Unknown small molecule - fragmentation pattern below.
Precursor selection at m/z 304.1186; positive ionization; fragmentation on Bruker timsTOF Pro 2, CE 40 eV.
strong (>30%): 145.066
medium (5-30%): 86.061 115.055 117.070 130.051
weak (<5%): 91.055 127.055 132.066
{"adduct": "[M+H]+", "neutral_mass": "303.1107", "precursor_ion": "C16H18NO5+", "fragments": "145.066 C10H9O+; 130.051 C5H8NO3+; 117.070 C9H9+; 115.055 C9H7+; 86.061 C4H8NO+", "formula": "C16H17NO5", "rdbe": "9", "groups": "carboxylic acid; amide; benzene ring; morpholine; furan", "smiles": "c1cccc2oc(C(C)C(=O)N3CCOC(C(=O)O)C3)cc12"}
